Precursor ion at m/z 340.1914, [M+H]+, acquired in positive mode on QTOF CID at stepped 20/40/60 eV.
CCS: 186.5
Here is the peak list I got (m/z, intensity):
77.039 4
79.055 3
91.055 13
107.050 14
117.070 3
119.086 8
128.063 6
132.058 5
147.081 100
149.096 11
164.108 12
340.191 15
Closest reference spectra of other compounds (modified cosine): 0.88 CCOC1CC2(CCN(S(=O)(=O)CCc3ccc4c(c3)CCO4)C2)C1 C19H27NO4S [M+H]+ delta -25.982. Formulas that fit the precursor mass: C21H25NO3 (+2.0 ppm), C15H27F2NO5 (-4.7 ppm), C14H30FN3OS2 (+7.9 ppm); 32 CHNOPSFCl formulas within 10 ppm. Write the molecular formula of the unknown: C21H25NO3. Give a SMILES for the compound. CCCOc1cccc(CC(=O)NCCc2ccc3c(c2)CCO3)c1.
